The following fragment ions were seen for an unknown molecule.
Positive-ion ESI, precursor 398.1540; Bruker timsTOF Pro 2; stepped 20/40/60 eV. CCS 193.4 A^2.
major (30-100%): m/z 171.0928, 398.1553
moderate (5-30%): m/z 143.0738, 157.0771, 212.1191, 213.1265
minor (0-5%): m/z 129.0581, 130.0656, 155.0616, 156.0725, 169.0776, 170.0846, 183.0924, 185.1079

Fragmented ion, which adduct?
[M+H]+
MONOISOTOPIC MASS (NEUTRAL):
397.1460
State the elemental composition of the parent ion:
C21H24N3O3S+
Give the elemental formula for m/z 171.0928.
C11H11N2+
The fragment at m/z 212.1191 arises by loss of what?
C8H10O3S
What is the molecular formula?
C21H23N3O3S
SMILES:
COc1ccc(C)cc1S(=O)(=O)N1CCN(c2cncc3ccccc23)CC1
Name:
4-[4-(2-methoxy-5-methylbenzenesulfonyl)piperazin-1-yl]isoquinoline
